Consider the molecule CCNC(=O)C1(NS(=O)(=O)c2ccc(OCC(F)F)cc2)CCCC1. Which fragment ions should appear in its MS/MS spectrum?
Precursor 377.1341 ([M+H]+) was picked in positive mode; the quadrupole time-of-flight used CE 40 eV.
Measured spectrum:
above 30% of base peak | 221.0086 [C8H7F2O3S+]; 157.0467 [C8H7F2O+]; 185.0527
5-30% | 173.0415; 84.0814 [C5H10N+]; 140.1079 [C8H14NO+]; 205.0136 [C8H7F2O2S+]; 304.0820 [C13H16F2NO3S+]; 111.0244; 95.0498
below 5% | 200.0886; 109.0454; 248.0566 [C10H12F2NO2S+]; 172.0572; 83.0294; 72.0451 [C3H6NO+]; 175.0567
CCS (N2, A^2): 185.0
